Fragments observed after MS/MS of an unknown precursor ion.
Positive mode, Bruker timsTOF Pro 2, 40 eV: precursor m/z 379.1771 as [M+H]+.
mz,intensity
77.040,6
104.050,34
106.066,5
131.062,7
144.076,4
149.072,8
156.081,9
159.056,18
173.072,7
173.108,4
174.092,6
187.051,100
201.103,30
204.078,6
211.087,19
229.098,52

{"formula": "C21H22N4O3", "smiles": "CCCOc1cn(-c2ccccc2)nc1C(=O)N1CCOc2ncc(C)cc21"}
